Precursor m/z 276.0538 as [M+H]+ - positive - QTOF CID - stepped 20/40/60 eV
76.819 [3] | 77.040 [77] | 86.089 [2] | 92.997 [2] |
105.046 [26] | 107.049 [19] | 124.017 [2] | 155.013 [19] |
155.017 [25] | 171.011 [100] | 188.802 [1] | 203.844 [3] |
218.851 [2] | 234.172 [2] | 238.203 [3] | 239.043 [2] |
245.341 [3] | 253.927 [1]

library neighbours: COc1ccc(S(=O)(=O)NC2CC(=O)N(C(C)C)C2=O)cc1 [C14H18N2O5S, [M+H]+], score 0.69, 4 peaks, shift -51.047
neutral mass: 275.0464
formula: C10H13NO6S
name: (2R)-3-hydroxy-2-(2-methoxybenzenesulfonamido)propanoic acid
smiles: C(CO)(NS(=O)(=O)c1ccccc1OC)C(=O)O
